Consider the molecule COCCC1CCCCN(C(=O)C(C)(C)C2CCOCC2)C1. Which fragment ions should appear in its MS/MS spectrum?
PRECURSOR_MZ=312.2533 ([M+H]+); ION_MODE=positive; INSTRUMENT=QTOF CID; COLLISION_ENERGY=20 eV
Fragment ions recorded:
x = [312.255, 280.229, 188.108, 162.128, 158.154, 156.139, 155.107, 131.086, 127.112, 109.101, 83.086, 83.049];
rel = [69, 6, 5, 11, 4, 2, 11, 4, 100, 8, 4, 3];
ann = ["C18H34NO3+", "C17H30NO2+", "", "C11H16N+", "C9H20NO+", "C9H18NO+", "C9H15O2+", "", "C8H15O+", "C8H13+", "C6H11+", "C5H7O+"]
Ion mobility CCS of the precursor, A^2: 175.1
